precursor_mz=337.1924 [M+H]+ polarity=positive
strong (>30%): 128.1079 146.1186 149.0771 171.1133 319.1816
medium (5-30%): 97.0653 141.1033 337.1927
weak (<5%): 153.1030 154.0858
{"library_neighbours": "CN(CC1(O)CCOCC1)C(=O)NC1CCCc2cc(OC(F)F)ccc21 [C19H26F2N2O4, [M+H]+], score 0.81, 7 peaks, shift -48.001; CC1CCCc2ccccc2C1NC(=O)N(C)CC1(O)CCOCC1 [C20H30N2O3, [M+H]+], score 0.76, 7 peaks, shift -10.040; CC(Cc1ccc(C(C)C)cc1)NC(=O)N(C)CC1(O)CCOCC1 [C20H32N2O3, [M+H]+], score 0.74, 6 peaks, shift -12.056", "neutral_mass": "336.1849", "candidate_formulas": "C18H25FN2O3 (+0.6 ppm), C15H26F2N2O4 (-2.8 ppm), C21H24N2O2 (+4.0 ppm), C18H28ClF3 (+5.8 ppm); 30 CHNOPSFCl formulas within 10 ppm", "formula": "C18H25FN2O3", "smiles": "CN(CC1(O)CCOCC1)C(=O)NC1CCCc2cc(F)ccc21", "instrument": "Bruker timsTOF Pro 2", "collision_energy": "20 eV", "ccs": "183.0"}
